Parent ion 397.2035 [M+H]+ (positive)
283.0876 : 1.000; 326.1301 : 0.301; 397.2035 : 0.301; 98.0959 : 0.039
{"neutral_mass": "396.1970", "candidate_formulas": "C18H30F2O7 (+0.7 ppm), C21H32O5S (-2.1 ppm), C17H25F5N4O (+3.5 ppm), C12H26F2N10OS (-4.4 ppm); 41 CHNOPSFCl formulas within 5 ppm", "formula": "C21H32O5S", "precursor_ion": "C21H33O5S+", "instrument": "Orbitrap ID-X", "collision_energy": "NCE 20%"}
